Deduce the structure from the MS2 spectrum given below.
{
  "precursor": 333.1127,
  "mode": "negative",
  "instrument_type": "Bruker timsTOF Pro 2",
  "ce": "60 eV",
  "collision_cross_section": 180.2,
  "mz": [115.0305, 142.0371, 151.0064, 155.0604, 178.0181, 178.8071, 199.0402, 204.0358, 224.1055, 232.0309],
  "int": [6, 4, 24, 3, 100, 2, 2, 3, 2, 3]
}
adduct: [M-H]-
formula: C16H19ClN4O2
smiles: CCN(CC)C(=O)CCC(=O)Nc1ccc2cc(Cl)cnc2n1
